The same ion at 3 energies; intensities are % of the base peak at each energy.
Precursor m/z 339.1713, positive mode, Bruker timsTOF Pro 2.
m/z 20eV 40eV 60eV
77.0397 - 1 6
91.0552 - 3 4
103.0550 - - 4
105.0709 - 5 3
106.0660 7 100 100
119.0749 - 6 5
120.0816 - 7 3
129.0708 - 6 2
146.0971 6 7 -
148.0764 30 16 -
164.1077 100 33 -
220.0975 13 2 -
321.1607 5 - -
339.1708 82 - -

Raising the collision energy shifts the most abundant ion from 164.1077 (C10H14NO+) to 106.0660 (C7H8N+).
adduct: [M+H]+
fragments: 220.0975 C12H14NO3+; 164.1077 C10H14NO+; 148.0764 C9H10NO+; 106.0660 C7H8N+
formula: C20H22N2O3
smiles: CC(=O)Nc1ccc(CC(=O)N2CCOC(c3ccccc3)C2)cc1
